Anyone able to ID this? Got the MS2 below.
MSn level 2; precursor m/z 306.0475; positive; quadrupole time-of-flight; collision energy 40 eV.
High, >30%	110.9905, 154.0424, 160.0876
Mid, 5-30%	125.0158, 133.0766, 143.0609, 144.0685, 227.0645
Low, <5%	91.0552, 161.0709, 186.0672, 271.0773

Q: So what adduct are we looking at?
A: [M+H]+
Q: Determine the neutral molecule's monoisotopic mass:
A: 305.0390
Q: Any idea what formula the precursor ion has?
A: C14H13ClN3OS+
Q: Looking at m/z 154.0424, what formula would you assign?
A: C8H9ClN+
Q: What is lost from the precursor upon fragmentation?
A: Cl (a chlorine radical) to 271.0773
Q: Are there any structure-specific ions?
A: 125.0158 = chlorobenzyl
Q: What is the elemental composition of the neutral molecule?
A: C14H12ClN3OS
Q: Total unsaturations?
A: 10
Q: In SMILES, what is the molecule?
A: Cc1c(Cl)cccc1NCc1noc(-c2cccs2)n1
